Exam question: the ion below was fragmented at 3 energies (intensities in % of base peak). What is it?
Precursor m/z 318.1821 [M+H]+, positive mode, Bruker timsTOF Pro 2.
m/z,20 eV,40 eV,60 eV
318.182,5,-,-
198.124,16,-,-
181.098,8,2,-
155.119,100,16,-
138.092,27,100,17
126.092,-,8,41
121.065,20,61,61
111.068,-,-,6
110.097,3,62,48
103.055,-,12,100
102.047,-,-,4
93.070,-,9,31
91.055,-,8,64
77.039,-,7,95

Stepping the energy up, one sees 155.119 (C8H15N2O+) lose its lead to 103.055 (C8H7+).
Fragments	198.124 C9H16N3O2+, 155.119 C8H15N2O+, 138.092 C8H12NO+, 126.092 C7H12NO+, 121.065 C8H9O+, 110.097 C7H12N+, 103.055 C8H7+, 93.070 C7H9+
Formula	C17H23N3O3
Smiles	CC(NC(=O)NCc1nc(C(C)(C)C)co1)c1cccc(O)c1
